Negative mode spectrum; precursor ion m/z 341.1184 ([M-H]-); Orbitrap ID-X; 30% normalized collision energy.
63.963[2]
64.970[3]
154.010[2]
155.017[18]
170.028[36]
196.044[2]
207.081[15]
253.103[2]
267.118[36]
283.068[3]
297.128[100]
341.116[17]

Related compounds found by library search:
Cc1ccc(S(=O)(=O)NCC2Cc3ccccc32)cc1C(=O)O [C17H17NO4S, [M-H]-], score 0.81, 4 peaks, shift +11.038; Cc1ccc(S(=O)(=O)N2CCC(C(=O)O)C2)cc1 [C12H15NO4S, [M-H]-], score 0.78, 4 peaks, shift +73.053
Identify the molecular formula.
C15H22N2O5S
MS2 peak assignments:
297.128 C14H21N2O3S-; 267.118 C13H19N2O2S-; 207.081 C7H15N2O3S-; 170.028 C7H8NO2S-; 155.017 C7H7O2S-; 64.970 HO2S-
Which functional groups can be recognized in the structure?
carboxylic acid; tertiary amine; sulfonamide; benzene ring
Resolved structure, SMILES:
Cc1cc(C(=O)O)ccc1S(=O)(=O)NCCN1CCCOCC1
